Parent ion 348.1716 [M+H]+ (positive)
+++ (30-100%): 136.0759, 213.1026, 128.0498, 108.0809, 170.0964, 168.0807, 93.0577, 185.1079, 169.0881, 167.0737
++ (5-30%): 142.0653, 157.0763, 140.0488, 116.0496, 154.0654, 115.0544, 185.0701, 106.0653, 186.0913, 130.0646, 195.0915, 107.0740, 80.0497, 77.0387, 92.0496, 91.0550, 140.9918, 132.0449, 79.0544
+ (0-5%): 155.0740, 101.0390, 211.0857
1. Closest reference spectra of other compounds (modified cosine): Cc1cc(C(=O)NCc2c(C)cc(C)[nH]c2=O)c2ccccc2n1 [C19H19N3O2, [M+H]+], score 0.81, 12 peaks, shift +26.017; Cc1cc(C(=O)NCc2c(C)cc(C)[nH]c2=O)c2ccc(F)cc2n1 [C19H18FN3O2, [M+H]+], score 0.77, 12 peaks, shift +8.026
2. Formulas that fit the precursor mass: C12H23FN7O2P (+2.4 ppm), C21H21N3O2 (+2.7 ppm), C12H28Cl2FN5O (-3.4 ppm), C11H19F2N9O2 (+3.9 ppm), C14H26FN5S2 (+8.5 ppm); 51 CHNOPSFCl formulas within 10 ppm
3. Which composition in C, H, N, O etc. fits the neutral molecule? C21H21N3O2
4. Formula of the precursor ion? C21H22N3O2+
5. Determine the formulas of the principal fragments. 213.1026 C13H13N2O+, 136.0759 C8H10NO+, 128.0498 C9H6N+
6. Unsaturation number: 13
7. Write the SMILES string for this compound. Cc1cc(C)c(CNC(=O)c2cc(C3CC3)nc3ccccc23)c(=O)[nH]1
8. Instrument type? Bruker timsTOF Pro 2
9. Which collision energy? 60 eV
10. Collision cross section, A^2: 188.8
